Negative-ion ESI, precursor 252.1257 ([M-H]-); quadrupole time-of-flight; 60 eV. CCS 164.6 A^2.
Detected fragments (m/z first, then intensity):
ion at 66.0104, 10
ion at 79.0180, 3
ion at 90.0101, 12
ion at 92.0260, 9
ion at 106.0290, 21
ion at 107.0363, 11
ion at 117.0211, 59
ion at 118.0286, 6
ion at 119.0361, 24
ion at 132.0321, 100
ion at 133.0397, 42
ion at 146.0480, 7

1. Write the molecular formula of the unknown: C14H15N5
2. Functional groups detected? benzene ring; imidazole; pyrimidine
3. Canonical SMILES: c1ccc(CCCNc2ncnc3[nH]cnc23)cc1
